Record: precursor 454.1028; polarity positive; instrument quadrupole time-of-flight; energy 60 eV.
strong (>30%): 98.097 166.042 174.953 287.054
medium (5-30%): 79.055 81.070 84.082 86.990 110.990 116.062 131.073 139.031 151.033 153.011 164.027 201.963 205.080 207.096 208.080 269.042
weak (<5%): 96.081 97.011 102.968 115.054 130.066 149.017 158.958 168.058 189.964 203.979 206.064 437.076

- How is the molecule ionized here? [M+H]+
- Elemental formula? C20H24ClN3O3S2
- Candidate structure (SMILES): O=C(NCC1CCCCN1)c1sccc1S(=O)(=O)N1CCc2c(Cl)cccc2C1
